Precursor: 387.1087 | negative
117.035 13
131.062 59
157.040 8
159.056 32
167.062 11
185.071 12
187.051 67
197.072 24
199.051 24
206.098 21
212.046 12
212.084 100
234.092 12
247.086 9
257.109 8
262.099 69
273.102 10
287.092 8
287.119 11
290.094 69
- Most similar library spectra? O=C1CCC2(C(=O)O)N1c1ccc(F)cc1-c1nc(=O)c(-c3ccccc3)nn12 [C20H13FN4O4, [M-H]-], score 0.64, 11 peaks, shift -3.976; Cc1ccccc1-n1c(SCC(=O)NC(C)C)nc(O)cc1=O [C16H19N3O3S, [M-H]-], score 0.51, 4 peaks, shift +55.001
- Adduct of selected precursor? [M-H]-
- Neutral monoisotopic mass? 388.1172
- Assigned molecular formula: C21H16N4O4
- Peak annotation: 290.094 C17H12N3O2-; 262.099 C16H12N3O-; 212.084 C12H10N3O-; 212.046 C11H6N3O2-; 117.035 C8H5O-
- Best-matching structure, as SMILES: Cc1cccc2c1N1C(=O)CCC1(C(=O)O)n1nc(-c3ccccc3)c(=O)nc1-2
- MS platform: Bruker timsTOF Pro 2
- Energy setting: 40 eV
- Collision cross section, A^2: 191.9
